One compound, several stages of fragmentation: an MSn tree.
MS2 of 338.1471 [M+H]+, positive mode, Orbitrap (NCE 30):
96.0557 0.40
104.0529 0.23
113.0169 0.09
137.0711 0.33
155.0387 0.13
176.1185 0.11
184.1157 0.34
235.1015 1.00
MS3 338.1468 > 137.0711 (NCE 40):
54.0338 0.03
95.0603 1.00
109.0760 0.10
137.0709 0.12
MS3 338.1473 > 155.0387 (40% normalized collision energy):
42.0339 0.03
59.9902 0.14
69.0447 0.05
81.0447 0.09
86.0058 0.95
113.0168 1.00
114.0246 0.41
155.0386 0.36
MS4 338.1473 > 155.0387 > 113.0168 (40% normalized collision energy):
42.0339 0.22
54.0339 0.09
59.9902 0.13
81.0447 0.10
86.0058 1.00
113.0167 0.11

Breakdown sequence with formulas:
C15H24N5S2+ -(C10H17NS)-> C5H7N4S+ -(CH2N2)-> C4H5N2S+
Suggest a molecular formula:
C15H23N5S2
In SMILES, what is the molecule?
Cc1cn2nc(NCC3(N4CCSCC4)CCCC3)sc2n1
